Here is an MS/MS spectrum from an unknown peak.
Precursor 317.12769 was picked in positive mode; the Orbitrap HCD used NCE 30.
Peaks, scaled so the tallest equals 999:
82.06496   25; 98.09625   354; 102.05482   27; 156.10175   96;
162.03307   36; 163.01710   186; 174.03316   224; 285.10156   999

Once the [M+H]+ adduct is accounted for, M = 317.12769 - 1.0073 = 316.1204 Da.
How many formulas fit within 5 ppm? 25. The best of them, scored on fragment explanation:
C12H20N4O4S -0.4 ppm, 100%
C10H14F2N8O2 -1.2 ppm, 100%
C10H22FN2O6P +1.5 ppm, 100%
C20H16N2O2 -2.4 ppm, 100%
C11H18FN6O2P -2.8 ppm, 100%
Equal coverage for C12H20N4O4S and C20H16N2O2 in the MS/MS; the formula we report is C12H20N4O4S (-0.4 ppm, RDBE 5).
Given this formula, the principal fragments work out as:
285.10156 C11H17N4O3S+, loss of methanol (CH4O)
174.03316 C5H8N3O2S+, loss of C7H13NO2
162.03307 C4H8N3O2S+, loss of C8H13NO2
156.10175 C8H14NO2+, loss of C4H7N3O2S
98.09625 C6H12N+, loss of C6H9N3O4S
Cleavage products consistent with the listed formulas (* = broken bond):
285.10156 *C(=O)N1CCC(CNS(=O)(=O)c2cn(C)cn2)CC1
174.03316 *CNS(=O)(=O)c1cn(C)cn1
162.03307 *NS(=O)(=O)c1cn(C)cn1
156.10175 *CC1CCN(C(=O)OC)CC1
Answer: C12H20N4O4S, COC(=O)N1CCC(CNS(=O)(=O)c2cn(C)cn2)CC1
